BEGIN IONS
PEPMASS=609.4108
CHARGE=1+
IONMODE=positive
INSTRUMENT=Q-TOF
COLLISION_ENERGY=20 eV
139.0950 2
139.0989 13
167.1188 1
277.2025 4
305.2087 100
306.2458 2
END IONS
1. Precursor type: [2M+H]+
2. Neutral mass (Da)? 304.2012
3. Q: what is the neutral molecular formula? C15H24N6O
4. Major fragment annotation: 305.2087 C15H25N6O+, 139.0989 C6H11N4+
5. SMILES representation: CCn1nncc1CNCC1CCCOC1c1cnn(C)c1
6. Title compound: [(1-ethyl-1H-1,2,3-triazol-5-yl)methyl]({[(2R,3S)-2-(1-methyl-1H-pyrazol-4-yl)oxan-3-yl]methyl})amine
